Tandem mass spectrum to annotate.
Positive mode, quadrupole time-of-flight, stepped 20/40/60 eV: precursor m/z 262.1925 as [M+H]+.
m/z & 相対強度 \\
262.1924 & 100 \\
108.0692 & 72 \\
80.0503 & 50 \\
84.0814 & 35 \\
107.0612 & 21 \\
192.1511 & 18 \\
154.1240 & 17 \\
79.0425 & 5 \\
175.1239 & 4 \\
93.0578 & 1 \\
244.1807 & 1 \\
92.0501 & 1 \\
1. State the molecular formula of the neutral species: C15H23N3O
2. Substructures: amide, secondary amine, pyridine, piperidine
3. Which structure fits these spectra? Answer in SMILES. CC(C)C(=O)N1CCC(NCc2ccncc2)CC1
